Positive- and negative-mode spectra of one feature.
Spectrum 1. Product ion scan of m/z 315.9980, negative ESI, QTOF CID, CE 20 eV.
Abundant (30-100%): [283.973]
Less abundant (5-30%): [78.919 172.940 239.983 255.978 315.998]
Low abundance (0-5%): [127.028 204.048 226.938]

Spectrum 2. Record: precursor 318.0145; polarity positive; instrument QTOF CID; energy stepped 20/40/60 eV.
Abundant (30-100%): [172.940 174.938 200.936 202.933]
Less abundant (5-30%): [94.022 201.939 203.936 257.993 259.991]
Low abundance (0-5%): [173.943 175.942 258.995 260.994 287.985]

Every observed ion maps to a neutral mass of 317.0053 from 315.9980 as [M-H]-, 317.0072 from 318.0145 as [M+H]+.
Question: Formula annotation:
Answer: C12H13BrFNO3
Question: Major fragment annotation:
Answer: from the [M-H]- precursor, 283.973 C11H8BrFNO2-, 255.978 C10H8BrFNO-, 239.983 C10H8BrFN-, 172.940 C6H3BrF-, 78.919 Br-
Question: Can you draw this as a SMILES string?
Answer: CCC(NC(=O)c1ccc(F)c(Br)c1)C(=O)OC
